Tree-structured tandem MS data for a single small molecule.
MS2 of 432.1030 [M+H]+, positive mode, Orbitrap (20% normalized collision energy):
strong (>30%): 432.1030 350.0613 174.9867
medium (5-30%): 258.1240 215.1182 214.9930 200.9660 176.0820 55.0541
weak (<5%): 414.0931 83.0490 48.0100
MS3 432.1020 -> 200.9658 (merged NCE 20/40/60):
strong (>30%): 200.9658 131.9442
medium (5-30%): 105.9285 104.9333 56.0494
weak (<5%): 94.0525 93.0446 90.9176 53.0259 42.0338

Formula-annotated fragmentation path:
C19H23BrN5O2+ -(C13H17N3O)-> C6H6BrN2O+
Formula: C19H22BrN5O2
Smiles: CC(=NNC(=O)c1c(Br)c(C)nn1C)c1cccc(NC(=O)C2CCC2)c1
